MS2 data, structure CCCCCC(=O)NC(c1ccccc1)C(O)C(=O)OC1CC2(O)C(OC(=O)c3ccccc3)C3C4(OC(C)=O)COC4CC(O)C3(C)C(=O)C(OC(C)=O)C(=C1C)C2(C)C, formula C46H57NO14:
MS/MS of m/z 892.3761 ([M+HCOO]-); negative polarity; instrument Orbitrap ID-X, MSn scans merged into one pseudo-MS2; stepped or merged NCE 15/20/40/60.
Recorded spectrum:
77.040 ... 3 | 121.029 ... 100 | 165.091 ... 6 | 319.154 ... 22 | 373.165 ... 6 | 525.212 ... 23
